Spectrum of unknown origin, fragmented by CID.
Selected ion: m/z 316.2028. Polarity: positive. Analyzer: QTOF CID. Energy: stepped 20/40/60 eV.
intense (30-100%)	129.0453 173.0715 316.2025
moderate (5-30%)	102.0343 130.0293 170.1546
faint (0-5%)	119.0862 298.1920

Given [M+H]+, one obtains M = 316.2028 - 1.0073 = 315.1955 Da.
Searched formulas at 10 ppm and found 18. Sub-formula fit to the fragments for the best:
C9H27FN7O2P +2.3 ppm, 63%
C18H25N3O2 +2.7 ppm, 100%
C8H23F2N9O2 +4.0 ppm, 64%
C13H25F4N3O +6.8 ppm, 6%
The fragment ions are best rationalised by C18H25N3O2 (delta +2.7 ppm, RDBE 8).
Explained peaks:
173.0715 C10H9N2O+, loss of C8H17NO
170.1546 C10H20NO+, loss of C8H6N2O
130.0293 C8H4NO+, loss of C10H22N2O
129.0453 C8H5N2+, loss of C10H21NO2
Proposed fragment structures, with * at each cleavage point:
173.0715 *CCn1cnc2ccccc2c1=O
170.1546 *CCN1CCC(O)CC(C)(C)C1
Taken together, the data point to CC1(C)CC(O)CCN(CCn2cnc3ccccc3c2=O)C1 (C18H25N3O2).
